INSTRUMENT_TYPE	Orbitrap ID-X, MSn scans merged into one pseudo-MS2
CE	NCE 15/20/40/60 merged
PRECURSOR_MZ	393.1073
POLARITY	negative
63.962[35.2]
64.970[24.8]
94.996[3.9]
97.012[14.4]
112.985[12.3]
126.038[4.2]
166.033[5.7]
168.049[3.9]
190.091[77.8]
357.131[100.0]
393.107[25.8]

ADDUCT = [M+Cl]-
NEUTRAL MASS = 358.1385
FORMULA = C16H26N2O3S2
FRAGMENTS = 357.131 C16H25N2O3S2-, 190.091 C8H16NO2S-, 97.012 C5H5S-, 64.970 HO2S-, 63.962 O2S-
SMILES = C1CCCCCCC1NS(=O)(=O)c1ccc(CCNC(C)=O)s1
